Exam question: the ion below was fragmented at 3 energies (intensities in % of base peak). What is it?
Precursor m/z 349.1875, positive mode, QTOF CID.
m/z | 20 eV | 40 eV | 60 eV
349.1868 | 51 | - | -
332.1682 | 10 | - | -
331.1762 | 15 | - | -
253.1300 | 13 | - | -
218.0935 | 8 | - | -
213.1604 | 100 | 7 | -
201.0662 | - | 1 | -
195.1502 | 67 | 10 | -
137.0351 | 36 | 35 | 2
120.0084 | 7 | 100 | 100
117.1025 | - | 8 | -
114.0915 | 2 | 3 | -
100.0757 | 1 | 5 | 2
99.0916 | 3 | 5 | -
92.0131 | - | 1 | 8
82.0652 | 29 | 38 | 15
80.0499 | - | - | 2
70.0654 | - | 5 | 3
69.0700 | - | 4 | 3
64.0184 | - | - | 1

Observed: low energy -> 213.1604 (C11H21N2O2+) base peak; high energy -> 120.0084 (C6H2NO2+) base peak.
Adduct: [M+H]+
Fragments: 331.1762 C17H23N4O3+, 253.1300 C11H17N4O3+, 213.1604 C11H21N2O2+, 195.1502 C11H19N2O+, 137.0351 C6H5N2O2+, 120.0084 C6H2NO2+, 82.0652 C5H8N+
Formula: C17H24N4O4
Smiles: NC(=O)c1cc(C(=O)N2CCC(NC(=O)C3CCCC3)C(O)C2)c[nH]1
